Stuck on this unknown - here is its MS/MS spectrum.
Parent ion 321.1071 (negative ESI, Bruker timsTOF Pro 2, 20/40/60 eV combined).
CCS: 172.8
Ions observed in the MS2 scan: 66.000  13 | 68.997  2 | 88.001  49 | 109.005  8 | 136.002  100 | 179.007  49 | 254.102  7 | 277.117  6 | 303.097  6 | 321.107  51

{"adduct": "[M-H]-", "neutral_losses": "H2O (water) to 303.097", "formula": "C13H17F3N2O4", "smiles": "CC(C)CC(CNC(=O)c1ncoc1C(F)(F)F)CC(=O)O", "name": "(3S)-5-methyl-3-({[5-(trifluoromethyl)-1,3-oxazol-4-yl]formamido}methyl)hexanoic acid"}
